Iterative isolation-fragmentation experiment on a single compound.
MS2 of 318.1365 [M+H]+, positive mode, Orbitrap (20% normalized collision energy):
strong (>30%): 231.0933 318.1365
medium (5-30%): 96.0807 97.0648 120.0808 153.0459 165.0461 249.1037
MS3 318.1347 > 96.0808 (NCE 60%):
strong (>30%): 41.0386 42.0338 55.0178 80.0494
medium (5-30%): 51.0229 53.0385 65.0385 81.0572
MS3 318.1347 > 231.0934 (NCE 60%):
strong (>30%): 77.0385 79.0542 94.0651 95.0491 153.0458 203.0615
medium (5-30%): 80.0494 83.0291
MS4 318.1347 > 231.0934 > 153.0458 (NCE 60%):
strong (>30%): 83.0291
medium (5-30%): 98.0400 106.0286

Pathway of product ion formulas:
C15H17FN5O2+ -(C9H7FN4O2)-> C6H10N+
C15H17FN5O2+ -(C2H5N3O)-> C13H12FN2O+ -(C6H6)-> C7H6FN2O+
Deduce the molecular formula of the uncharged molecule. C15H16FN5O2. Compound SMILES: OC1(Cn2ccnn2)CCN(c2nc3c(F)cccc3o2)CC1.
